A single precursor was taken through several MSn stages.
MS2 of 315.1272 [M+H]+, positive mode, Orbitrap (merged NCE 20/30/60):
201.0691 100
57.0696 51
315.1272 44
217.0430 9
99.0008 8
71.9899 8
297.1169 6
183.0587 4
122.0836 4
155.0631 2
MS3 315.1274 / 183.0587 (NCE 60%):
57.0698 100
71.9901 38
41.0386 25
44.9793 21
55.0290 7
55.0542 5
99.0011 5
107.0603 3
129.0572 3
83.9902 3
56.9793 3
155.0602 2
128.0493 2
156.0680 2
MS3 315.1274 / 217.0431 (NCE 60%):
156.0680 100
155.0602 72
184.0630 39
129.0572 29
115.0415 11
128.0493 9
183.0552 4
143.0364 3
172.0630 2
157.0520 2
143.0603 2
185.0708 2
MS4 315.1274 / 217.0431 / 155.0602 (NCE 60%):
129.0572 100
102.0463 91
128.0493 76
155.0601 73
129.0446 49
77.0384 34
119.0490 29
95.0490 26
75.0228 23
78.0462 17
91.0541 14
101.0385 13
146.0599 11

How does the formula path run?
C16H19N4OS+, minus C8H8N2 gives C8H11N2OS+
1. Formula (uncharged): C16H18N4OS
2. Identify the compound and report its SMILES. CC(C)CNc1nc(C(=O)Nc2cccc3[nH]ccc23)cs1
